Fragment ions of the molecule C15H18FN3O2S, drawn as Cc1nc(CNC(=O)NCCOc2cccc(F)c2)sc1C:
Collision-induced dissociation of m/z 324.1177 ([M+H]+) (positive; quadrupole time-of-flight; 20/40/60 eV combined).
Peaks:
INTENSE: 126.0380. MODERATE: 86.0192; 143.0644; 169.0435 [C7H9N2OS+]. FAINT: 70.9958; 85.0112; 324.1188 [C15H19FN3O2S+].
CCS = 168.0
